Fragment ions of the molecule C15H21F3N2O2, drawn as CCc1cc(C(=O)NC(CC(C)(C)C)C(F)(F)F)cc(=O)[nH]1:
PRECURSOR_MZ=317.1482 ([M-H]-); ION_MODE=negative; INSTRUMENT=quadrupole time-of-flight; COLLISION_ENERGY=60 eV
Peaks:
strong (>30%): 68.9958 94.0660 107.0373 122.0603 147.0556 163.0313 219.0582
medium (5-30%): 94.0304 119.0245 120.0455 121.0522 132.0330 160.0396 171.0567 191.0623 205.0411
CCS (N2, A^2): 176.5
